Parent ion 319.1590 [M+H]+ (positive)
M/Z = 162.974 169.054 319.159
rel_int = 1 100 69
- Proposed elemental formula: C16H22N4OS
- State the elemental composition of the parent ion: C16H23N4OS+
- Assign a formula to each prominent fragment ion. 169.054 C6H9N4S+
- What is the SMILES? c1(SCCOc2cc(C)ccc2C(C)C)nc(N)cc(N)n1
- Compound: 6-amino-2-{[2-(2-isopropyl-5-methylphenoxy)ethyl]sulfanyl}-4-pyrimidinylamine
- Instrument: Orbitrap ID-X
- Energy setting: NCE 20%
